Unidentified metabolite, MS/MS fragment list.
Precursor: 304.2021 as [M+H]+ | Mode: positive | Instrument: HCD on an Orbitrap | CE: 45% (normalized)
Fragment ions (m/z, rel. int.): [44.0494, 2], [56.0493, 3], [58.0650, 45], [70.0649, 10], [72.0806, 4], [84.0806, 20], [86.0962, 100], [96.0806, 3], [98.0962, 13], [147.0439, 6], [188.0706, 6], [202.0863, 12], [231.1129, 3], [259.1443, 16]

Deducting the [M+H]+ adduct from the precursor gives 304.2021 - 1.0073 = 303.1948 Da.
Exam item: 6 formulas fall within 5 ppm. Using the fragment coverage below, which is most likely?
C17H25N3O2 +0.5 ppm, 100%
C10H25N9S -1.8 ppm, 89%
C14H26FN3O3 -3.3 ppm, 82%
C12H26ClN7 +3.3 ppm, 82%
C15H30NO3P -5.0 ppm, 82%
On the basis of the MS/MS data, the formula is C17H25N3O2 (+0.5 ppm; 7 rings and double bonds).
How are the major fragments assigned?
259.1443 C15H19N2O2+, loss of dimethylamine or ethylamine (C2H7N)
98.0962 C6H12N+, loss of C11H14N2O2
86.0962 C5H12N+, loss of C12H14N2O2
84.0806 C5H10N+, loss of C12H16N2O2
58.0650 C3H8N+, loss of C14H18N2O2; dimethyliminium
Which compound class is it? Phenylpropanoids and polyketides / Coumarins and derivatives
On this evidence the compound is 4-[(3-{[3-(dimethylamino)propyl]amino}propyl)amino]-2H-chromen-2-one (C17H25N3O2), SMILES CN(C)CCCNCCCNc1cc(=O)oc2ccccc12.
